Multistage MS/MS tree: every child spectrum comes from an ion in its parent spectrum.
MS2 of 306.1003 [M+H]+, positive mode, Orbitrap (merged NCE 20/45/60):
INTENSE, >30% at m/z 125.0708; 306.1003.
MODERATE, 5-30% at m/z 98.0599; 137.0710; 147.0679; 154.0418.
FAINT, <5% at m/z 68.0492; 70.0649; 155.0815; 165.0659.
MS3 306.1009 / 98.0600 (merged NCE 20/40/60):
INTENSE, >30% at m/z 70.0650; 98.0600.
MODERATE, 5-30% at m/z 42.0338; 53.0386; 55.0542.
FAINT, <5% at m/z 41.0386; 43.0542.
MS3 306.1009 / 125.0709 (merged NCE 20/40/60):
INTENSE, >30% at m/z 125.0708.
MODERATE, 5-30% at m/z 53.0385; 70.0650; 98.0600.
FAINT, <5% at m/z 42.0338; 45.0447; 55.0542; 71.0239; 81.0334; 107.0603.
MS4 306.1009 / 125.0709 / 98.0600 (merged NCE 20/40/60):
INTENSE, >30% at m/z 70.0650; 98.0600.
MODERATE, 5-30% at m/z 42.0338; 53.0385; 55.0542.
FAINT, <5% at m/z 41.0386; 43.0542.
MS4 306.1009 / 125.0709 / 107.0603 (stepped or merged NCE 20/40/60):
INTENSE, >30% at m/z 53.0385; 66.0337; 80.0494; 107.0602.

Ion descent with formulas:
C15H17ClN3O2+, minus C9H8ClNO gives C6H9N2O+, minus CHN gives C5H8NO+
C15H17ClN3O2+, minus C9H8ClNO gives C6H9N2O+, minus H2O gives C6H7N2+
Identify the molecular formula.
C15H16ClN3O2
Proposed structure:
Cc1ccc(NC(=O)Cn2cnc(C)c(C)c2=O)cc1Cl
